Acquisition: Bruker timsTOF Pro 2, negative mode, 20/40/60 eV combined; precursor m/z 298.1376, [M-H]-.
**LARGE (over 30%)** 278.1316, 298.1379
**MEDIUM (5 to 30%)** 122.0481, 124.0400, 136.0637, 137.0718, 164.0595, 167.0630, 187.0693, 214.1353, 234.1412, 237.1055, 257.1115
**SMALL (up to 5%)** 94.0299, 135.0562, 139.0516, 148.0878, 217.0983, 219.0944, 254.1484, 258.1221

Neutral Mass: 299.1445
Precursor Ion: C14H18F2N3O2-
Formula: C14H19F2N3O2
Smiles: Cc1noc(C2CC2)c1NC(=O)N1CCCC(F)(F)CC1
